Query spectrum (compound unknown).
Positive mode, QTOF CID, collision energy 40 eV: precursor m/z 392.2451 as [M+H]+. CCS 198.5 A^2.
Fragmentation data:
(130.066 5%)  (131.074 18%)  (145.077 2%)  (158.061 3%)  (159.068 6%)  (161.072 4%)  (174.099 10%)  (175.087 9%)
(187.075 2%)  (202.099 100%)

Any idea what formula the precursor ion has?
C23H30N5O+
Loss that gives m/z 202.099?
C12H18N2
Candidate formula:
C23H29N5O
Detected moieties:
tertiary amine; aniline nitrogen; benzene ring; pyridine; piperazine; pyrazole
SMILES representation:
Cc1cccc(N2CCN(Cc3c(C)nn(C)c3Oc3cccnc3)CC2)c1C
